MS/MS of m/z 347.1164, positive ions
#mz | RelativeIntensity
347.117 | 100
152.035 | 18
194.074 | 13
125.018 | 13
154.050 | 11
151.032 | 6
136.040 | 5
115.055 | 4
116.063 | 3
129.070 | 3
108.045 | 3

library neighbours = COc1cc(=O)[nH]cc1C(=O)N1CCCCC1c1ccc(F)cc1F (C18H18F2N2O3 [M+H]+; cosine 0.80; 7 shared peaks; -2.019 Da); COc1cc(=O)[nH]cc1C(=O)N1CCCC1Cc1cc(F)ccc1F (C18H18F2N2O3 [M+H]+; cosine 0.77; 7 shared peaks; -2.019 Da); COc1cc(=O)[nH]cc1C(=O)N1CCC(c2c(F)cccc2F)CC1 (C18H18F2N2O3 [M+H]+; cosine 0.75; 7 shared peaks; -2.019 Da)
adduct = [M+H]+
formula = C18H19ClN2O3
smiles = c1cc(Cl)ccc1C1CCCCN1C(=O)c1c[nH]c(=O)cc1OC
instrument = Bruker timsTOF Pro 2
collision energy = stepped 20/40/60 eV
ccs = 183.0
